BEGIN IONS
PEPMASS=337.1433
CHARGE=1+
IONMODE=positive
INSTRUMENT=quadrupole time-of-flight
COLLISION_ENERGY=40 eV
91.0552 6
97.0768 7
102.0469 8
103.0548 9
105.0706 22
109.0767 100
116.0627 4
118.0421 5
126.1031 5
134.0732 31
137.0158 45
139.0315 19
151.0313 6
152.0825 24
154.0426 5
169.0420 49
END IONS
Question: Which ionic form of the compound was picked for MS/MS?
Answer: [M+H]+
Question: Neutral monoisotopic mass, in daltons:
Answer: 336.1353
Question: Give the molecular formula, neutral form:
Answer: C16H21ClN4O2
Question: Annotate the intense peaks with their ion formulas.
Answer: 169.0420 C9H10ClO+, 152.0825 C7H10N3O+, 139.0315 C8H8Cl+, 137.0158 C8H6Cl+, 109.0767 C6H9N2+, 105.0706 C8H9+, 103.0548 C8H7+, 102.0469 C8H6+
Question: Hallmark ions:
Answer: 91.0552 = benzyl/tropylium
Question: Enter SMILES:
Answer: COCC(NC(=O)NCCc1ccnn1C)c1ccc(Cl)cc1
